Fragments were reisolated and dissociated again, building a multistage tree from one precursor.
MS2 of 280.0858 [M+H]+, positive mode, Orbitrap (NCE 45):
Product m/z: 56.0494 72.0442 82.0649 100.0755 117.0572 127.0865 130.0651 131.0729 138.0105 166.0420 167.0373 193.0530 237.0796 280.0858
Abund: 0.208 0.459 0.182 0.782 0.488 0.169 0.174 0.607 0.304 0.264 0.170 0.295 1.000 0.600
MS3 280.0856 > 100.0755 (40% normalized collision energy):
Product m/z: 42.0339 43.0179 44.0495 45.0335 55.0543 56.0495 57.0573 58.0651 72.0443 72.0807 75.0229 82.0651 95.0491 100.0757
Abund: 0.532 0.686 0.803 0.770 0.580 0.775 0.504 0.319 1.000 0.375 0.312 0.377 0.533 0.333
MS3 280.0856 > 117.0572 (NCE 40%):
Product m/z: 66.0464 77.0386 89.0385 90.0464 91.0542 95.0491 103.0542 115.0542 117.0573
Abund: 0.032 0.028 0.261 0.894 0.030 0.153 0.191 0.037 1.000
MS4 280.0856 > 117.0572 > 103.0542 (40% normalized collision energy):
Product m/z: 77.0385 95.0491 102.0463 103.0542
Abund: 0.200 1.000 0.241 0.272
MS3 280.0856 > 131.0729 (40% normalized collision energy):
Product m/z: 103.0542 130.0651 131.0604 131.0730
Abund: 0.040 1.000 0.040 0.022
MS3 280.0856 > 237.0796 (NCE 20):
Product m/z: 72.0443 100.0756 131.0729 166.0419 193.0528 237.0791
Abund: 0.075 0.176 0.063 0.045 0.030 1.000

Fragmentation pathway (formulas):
C13H15ClN3O2+ -(C5H8ClN2O2)-> C8H7N+ -(N)-> C8H7+
C13H15ClN3O2+ -(CHNO)-> C12H14ClN2O+
- State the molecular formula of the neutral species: C13H14ClN3O2
- Which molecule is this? Imepitoin
- SMILES: O=C1N=C(N2CCOCC2)CN1c1ccc(Cl)cc1
